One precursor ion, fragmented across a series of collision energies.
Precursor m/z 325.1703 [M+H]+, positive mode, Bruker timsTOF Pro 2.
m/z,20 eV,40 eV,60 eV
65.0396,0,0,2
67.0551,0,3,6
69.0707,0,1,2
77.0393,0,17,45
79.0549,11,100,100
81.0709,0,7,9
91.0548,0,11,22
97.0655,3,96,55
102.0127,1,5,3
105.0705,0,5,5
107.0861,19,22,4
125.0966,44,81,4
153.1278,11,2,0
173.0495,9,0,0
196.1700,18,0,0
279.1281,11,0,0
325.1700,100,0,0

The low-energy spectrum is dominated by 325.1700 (C15H25N4O2S+), the high-energy spectrum by 79.0549 (C6H7+).
Exercise: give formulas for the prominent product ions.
279.1281 C13H19N4OS+, 196.1700 C12H22NO+, 153.1278 C10H17O+, 125.0966 C8H13O+, 107.0861 C8H11+, 97.0655 C6H9O+, 91.0548 C7H7+, 79.0549 C6H7+
Elemental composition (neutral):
C15H24N4O2S
2D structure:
CCOC1CC(N(C)CC(=O)Nc2nncs2)C12CCCC2
